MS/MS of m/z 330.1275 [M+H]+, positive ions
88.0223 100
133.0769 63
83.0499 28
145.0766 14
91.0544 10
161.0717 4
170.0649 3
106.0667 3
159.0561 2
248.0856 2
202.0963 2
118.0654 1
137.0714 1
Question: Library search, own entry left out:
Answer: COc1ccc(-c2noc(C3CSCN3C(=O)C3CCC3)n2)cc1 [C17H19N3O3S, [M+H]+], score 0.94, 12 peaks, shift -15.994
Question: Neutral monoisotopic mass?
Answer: 329.1198
Question: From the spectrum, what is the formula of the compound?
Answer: C17H19N3O2S
Question: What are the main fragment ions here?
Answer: 145.0766 C9H9N2+, 133.0769 C8H9N2+, 91.0544 C7H7+, 88.0223 C3H6NS+, 83.0499 C5H7O+
Question: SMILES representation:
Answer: o1nc(-c2ccc(C)cc2)nc1C1CSCN1C(=O)C1CCC1
Question: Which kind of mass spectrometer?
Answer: Bruker timsTOF Pro 2
Question: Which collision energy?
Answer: 40 eV
Question: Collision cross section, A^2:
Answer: 178.2
